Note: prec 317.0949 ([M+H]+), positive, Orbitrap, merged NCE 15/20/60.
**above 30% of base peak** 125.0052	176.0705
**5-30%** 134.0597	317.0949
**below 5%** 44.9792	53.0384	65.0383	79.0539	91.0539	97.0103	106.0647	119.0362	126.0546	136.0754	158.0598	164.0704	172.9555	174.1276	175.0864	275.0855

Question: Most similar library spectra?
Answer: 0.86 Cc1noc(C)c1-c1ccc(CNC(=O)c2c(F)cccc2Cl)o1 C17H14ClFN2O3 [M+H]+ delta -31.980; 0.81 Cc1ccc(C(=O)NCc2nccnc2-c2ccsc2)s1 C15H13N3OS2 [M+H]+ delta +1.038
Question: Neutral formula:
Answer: C16H16N2O3S
Question: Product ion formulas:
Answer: 275.0855 C14H15N2O2S+; 176.0705 C10H10NO2+; 164.0704 C9H10NO2+; 134.0597 C8H8NO+; 125.0052 C6H5OS+; 97.0103 C5H5S+; 53.0384 C4H5+
Question: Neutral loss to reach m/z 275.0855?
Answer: C2H2O
Question: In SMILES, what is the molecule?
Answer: Cc1csc(C(=O)NCc2ccc(-c3c(C)noc3C)o2)c1
